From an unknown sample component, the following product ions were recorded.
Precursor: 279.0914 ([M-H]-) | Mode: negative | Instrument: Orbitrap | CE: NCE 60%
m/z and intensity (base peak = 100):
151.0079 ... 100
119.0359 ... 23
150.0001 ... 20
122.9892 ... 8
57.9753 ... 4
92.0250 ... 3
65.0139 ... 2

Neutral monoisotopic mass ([M-H]-): 279.0914 + 1.0073 = 280.0987 Da
Candidate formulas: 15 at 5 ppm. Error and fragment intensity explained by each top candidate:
C9H14F2N4O4 +1.3 ppm, 83%
C12H16N4O2S -2.6 ppm, 100%
C12H22ClO3P -3.0 ppm, 75%
C13H22Cl2O2 -3.6 ppm, 75%
Top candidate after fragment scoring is C12H16N4O2S at -2.6 ppm with RDBE 7.
Annotated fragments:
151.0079 C5H3N4S-, loss of C7H12O2
150.0001 C5H2N4S-, loss of C7H13O2
119.0359 C5H3N4-, loss of C7H12O2S
The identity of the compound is CCOC(=O)CCC(C)Sc1nc2ncncc2[nH]1, formula C12H16N4O2S.
